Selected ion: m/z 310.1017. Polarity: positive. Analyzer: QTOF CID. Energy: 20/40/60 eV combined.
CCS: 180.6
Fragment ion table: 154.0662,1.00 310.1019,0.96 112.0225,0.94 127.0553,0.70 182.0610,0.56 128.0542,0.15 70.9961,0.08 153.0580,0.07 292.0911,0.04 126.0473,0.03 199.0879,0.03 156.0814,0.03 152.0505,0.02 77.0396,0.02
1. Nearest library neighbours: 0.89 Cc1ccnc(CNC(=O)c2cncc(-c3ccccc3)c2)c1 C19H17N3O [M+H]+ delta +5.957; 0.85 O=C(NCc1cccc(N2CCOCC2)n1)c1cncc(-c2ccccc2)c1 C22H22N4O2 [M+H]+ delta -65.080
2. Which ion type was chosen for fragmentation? [M+H]+
3. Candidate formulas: C14H16FN3O2S (-1.0 ppm), C17H15N3OS (+2.7 ppm), C19H13F2NO (-6.8 ppm), C14H19N3OS2 (-8.2 ppm), C10H17F5NO2P (+8.8 ppm); 48 CHNOPSFCl formulas within 10 ppm
4. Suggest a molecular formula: C17H15N3OS
5. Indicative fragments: 77.0396 = phenyl
6. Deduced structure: Cc1nc(CNC(=O)c2cncc(-c3ccccc3)c2)cs1
